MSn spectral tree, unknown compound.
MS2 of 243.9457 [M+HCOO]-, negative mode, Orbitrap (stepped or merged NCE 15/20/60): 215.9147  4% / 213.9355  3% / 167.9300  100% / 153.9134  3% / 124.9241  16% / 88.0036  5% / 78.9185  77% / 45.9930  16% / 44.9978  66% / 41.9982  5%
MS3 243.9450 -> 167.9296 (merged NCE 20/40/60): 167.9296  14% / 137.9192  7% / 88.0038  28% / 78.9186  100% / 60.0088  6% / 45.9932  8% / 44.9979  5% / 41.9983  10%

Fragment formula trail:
C4H7BrNO6- -(C2H4O3)-> C2H3BrNO3-
Neutral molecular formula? C3H6BrNO4. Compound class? Organic 1,3-dipolar compounds > Allyl-type 1,3-dipolar organic compounds > Organic nitro compounds. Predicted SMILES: O=[N+]([O-])C(Br)(CO)CO. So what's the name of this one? bronopol.
